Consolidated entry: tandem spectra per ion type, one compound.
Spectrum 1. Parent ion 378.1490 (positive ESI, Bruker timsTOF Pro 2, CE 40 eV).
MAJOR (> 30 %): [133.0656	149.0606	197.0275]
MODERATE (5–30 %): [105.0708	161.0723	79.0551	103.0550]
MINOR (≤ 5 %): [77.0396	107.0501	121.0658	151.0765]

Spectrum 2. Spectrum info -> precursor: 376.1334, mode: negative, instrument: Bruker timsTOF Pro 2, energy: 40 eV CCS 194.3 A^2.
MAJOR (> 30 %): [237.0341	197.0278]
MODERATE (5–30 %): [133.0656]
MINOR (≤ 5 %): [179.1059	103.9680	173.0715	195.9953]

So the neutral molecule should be 377.1417 from 378.1490 as [M+H]+, 377.1407 from 376.1334 as [M-H]-.
Write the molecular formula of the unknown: C18H23N3O4S
Major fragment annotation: from the [M+H]+ precursor, 197.0275 C9H9O3S+, 161.0723 C9H9N2O+, 133.0656 C9H9O+, 105.0708 C8H9+, 79.0551 C6H7+
Propose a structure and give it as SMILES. CC1Cc2cc(S(=O)(=O)Nc3nnc(CC4CCCCC4)o3)ccc2O1
